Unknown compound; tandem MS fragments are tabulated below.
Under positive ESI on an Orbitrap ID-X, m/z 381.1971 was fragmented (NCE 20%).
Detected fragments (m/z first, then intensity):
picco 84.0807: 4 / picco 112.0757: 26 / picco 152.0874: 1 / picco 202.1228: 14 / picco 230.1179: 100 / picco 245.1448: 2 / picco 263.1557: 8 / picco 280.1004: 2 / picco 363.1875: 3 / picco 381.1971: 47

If [M+H-H2O]+ is correct, the neutral compound is 381.1971 + 17.0033 = 398.2004 Da.
Even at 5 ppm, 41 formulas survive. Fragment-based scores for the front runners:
C23H27FN2O3 -0.5 ppm, 100%
C14H29F2N6O3P -0.7 ppm, 99%
C20H28F2N2O4 -3.3 ppm, 99%
C18H30N4O4S +4.0 ppm, 92%
Best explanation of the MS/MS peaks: C23H27FN2O3 (-0.5 ppm, RDBE 11).
Observed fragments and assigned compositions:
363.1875 C23H24FN2O+, loss of water (H2O)
263.1557 C15H20FN2O+, loss of C8H6O
230.1179 C14H16NO2+, loss of C9H10FN
202.1228 C13H16NO+, loss of C10H10FNO
112.0757 C6H10NO+, loss of C17H16FNO
84.0807 C5H10N+, loss of C18H16FNO2; tetrahydropyridinium (piperidine type)
Substructure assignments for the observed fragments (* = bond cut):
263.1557 *N1CCCC(C(=O)NCC(*)(C)c2ccc(F)cc2)C1
230.1179 *C(=O)C1CCCN(C(=O)Cc2ccccc2)C1
202.1228 *C1CCCN(C(=O)Cc2ccccc2)C1
84.0807 *C1CCCN(*)C1
Pretty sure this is CC(O)(CNC(=O)C1CCCN(C(=O)Cc2ccccc2)C1)c1ccc(F)cc1 - formula checks out as C23H27FN2O3.
